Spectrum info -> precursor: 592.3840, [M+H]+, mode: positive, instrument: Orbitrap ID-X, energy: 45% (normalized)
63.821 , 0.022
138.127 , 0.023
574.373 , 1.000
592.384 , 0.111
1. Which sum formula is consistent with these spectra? C33H53NO8
2. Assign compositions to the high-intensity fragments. 574.373 C33H52NO7+
3. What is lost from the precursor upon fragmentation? H2O (water) to 574.373
4. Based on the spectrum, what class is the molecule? Lipids and lipid-like molecules > Steroids and steroid derivatives
5. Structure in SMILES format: CC1CCC2N(C1)CC1C3CC4C(CC(=O)C5CC(OC6OC(CO)C(O)C(O)C6O)CCC54C)C3CCC1C2(C)O
6. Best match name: Imperialine 3-beta-D-glucoside
7. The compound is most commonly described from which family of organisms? Liliaceae
